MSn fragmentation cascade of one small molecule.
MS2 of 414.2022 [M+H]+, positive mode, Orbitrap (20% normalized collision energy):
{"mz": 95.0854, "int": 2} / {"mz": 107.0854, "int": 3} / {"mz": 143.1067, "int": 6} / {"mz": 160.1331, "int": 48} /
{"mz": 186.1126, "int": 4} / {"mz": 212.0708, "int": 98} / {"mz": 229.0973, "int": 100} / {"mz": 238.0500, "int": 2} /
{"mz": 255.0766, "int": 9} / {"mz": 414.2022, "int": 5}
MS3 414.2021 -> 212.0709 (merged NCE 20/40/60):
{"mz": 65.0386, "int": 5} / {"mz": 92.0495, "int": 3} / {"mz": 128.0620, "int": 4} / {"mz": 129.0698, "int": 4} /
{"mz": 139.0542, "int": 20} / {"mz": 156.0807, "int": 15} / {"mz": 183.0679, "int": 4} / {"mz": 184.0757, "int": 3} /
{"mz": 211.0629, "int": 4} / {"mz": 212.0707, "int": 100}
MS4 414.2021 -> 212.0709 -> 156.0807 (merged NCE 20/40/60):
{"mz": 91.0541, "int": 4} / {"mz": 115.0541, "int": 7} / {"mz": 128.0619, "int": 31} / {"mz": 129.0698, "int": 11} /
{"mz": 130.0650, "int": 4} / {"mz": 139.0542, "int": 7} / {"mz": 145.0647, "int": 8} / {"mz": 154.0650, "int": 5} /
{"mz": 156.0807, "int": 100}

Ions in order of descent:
C22H28N3O5+ -(C9H18N2O3)-> C13H10NO2+ -(C2O2)-> C11H10N+
- Elemental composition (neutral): C22H27N3O5
- What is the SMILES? NC(=O)c1ccccc1Oc1ccc(NC(=O)NC(CCO)C2CCOCC2)cc1
